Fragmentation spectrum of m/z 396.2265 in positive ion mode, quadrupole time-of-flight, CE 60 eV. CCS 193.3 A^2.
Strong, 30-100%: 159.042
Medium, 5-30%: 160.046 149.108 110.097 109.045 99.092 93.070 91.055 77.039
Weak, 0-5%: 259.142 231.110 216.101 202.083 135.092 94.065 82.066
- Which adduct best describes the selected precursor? [M+H]+
- Monoisotopic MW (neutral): 395.2184
- What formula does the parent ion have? C21H29F3N3O+
- Product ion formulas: 159.042 C8H6F3+, 91.055 C7H7+, 77.039 C6H5+
- m/z 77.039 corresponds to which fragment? C6H5+
- Product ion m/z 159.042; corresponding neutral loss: C13H23N3O
- Can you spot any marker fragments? 91.055 = benzyl/tropylium, 77.039 = phenyl
- What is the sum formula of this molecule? C21H28F3N3O
- DBE: 8
- Functional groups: amide; primary amine; tertiary amine; benzene ring; trifluoromethyl
- Name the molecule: 2-(4-{[4-(trifluoromethyl)phenyl]methyl}-1,4-diazepane-1-carbonyl)spiro[3.3]heptan-2-amine
- Structure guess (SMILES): C1CN(Cc2ccc(C(F)(F)F)cc2)CCN(C(=O)C2(N)CC3(CCC3)C2)C1
